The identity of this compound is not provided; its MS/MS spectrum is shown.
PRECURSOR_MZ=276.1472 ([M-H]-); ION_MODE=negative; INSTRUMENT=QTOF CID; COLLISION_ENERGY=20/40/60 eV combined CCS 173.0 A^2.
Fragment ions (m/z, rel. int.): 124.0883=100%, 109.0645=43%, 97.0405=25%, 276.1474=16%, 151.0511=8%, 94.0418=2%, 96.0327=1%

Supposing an [M-H]- ion, M works out to 276.1472 + 1.0073 = 277.1545 Da.
9 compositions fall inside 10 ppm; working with C13H19N5O2 (+2.2 ppm; RDBE 7).
Explaining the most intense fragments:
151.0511 C7H7N2O2-, loss of C6H11N3
124.0883 C6H10N3-, loss of C7H8N2O2
97.0405 C4H5N2O-, loss of C9H13N3O
Candidate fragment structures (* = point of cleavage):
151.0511 *CCC(=O)Nc1cc(C)on1
124.0883 *n1nc(CC)nc1CC
97.0405 *Nc1cc(C)on1
Record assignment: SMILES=CCc1nc(CC)n(CCC(=O)Nc2cc(C)on2)n1; formula=C13H19N5O2
